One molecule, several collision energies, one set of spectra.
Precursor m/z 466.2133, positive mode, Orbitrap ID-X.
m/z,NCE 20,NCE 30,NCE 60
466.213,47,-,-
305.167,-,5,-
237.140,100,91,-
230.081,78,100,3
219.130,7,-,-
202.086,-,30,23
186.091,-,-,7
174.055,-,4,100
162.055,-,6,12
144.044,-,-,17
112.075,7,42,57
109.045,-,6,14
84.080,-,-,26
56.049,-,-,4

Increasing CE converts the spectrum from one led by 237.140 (C13H18FN2O+) to one led by 174.055 (C10H8NO2+).
Adduct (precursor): [M+H]+. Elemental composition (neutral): C26H28FN3O4. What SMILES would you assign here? Cc1ccc2c(c1)C(=O)N(CCCC(=O)N1CCC(C(=O)NCc3ccc(F)cc3)CC1)C2=O.
